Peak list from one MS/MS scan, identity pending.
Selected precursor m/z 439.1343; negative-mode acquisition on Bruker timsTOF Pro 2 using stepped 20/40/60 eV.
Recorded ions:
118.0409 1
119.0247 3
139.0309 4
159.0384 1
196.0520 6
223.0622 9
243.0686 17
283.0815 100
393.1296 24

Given [M+HCOO]-, one obtains M = 439.1343 - 44.9982 = 394.1361 Da.
152 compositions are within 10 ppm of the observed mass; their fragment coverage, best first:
C22H20ClFN4 +0.1 ppm, 100%
C19H23FN2O4S -0.4 ppm, 100%
C17H17F3N6O2 -1.0 ppm, 100%
C12H18ClF3N10 +1.1 ppm, 100%
C20H16F2N6O +1.9 ppm, 100%
On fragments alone C17H17F3N6O2 and C22H20ClFN4 are a draw. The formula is C17H17F3N6O2 (-1.0 ppm, RDBE 11).
Fragment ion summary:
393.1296 C17H16F3N6O2-, loss of formic acid from the adduct (CH2O2)
283.0815 C12H10F3N4O-, loss of C6H8N2O3
243.0686 C12H8FN4O-, loss of C6H10F2N2O3
223.0622 C12H7N4O-, loss of C6H11F3N2O3
196.0520 C11H6N3O-, loss of C7H12F3N3O3
Fragment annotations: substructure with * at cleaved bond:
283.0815 *N1CCC(c2nc(-c3ccccn3)no2)(C(F)(F)F)C1
Identified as N-(3-cyanopropyl)-3-[3-(pyridin-2-yl)-1,2,4-oxadiazol-5-yl]-3-(trifluoromethyl)pyrrolidine-1-carboxamide (C17H17F3N6O2); SMILES: N#CCCCNC(=O)N1CCC(c2nc(-c3ccccn3)no2)(C(F)(F)F)C1
